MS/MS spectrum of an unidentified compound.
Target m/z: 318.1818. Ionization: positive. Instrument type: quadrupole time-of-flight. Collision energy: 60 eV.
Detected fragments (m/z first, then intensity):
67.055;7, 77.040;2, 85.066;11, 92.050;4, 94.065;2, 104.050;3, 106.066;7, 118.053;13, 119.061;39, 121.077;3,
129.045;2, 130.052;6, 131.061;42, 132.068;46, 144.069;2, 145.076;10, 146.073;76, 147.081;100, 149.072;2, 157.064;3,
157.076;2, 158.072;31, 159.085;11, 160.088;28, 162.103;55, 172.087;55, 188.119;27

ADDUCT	[M+H]+
NEUTRAL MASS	317.1739
PRECURSOR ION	C17H24N3O3+
FRAGMENTS	172.087 C10H10N3+, 162.103 C9H12N3+, 146.073 C8H8N3+, 132.068 C8H8N2+, 131.061 C8H7N2+
FORMULA	C17H23N3O3
RDBE	8
GROUPS	amide, benzene ring, imidazole
NAME	N-methyl-N-(1-methyl-1H-1,3-benzodiazol-2-yl)-2-[(oxolan-2-yl)methoxy]propanamide
SMILES	Cn1c(N(C)C(=O)C(C)OCC2CCCO2)nc2ccccc21
